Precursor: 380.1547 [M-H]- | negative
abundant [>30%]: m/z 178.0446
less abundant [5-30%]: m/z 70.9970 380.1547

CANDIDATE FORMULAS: C20H23N5OS (-0.9 ppm), C15H26F2N3O4P (-2.4 ppm), C25H20FN3 (-5.6 ppm), C15H21ClFN9 (+7.2 ppm), C10H26F3N7OS2 (+7.2 ppm); 77 CHNOPSFCl formulas within 10 ppm
FORMULA: C20H23N5OS
FRAGMENTS: 178.0446 C8H8N3S-
GROUPS: amide, aniline nitrogen, benzene ring, pyrazole, thiazole
SMILES: Cc1nc(-c2cnn(C)c2)sc1C(=O)NCCN1c2ccccc2CC1C
INSTRUMENT: Bruker timsTOF Pro 2
COLLISION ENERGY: 20 eV
CCS: 204.1
